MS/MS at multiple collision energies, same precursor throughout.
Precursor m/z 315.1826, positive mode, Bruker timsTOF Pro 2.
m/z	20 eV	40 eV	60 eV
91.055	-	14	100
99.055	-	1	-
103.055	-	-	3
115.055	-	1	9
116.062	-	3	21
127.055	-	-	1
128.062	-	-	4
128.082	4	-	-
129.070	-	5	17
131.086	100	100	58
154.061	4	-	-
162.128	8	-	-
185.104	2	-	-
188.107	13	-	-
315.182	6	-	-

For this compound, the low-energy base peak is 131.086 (C10H11+) and the high-energy base peak is 91.055 (C7H7+).
Identify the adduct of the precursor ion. [M+H]+
MS2 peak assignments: 188.107 C12H14NO+, 131.086 C10H11+, 129.070 C10H9+, 116.062 C9H8+, 91.055 C7H7+
Molecular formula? C17H22N4O2
Translate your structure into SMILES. Cc1noc(CCNC(=O)N(C)C2CCc3ccccc3C2)n1
